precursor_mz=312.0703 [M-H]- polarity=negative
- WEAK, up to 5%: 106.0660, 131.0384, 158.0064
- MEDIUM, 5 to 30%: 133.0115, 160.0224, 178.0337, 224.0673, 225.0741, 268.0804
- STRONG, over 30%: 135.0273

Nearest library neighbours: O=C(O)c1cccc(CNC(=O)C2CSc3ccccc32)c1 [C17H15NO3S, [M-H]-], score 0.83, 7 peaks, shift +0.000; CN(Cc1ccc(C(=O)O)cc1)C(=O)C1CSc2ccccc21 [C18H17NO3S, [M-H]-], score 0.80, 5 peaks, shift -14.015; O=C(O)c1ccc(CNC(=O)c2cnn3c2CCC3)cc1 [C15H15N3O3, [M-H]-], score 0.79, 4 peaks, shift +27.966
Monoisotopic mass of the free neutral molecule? 313.0773
Which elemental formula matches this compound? C17H15NO3S
What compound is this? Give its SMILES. O=C(O)c1ccc(CNC(=O)C2CSc3ccccc32)cc1
MS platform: Bruker timsTOF Pro 2
Which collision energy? 40 eV
Collision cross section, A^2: 184.2
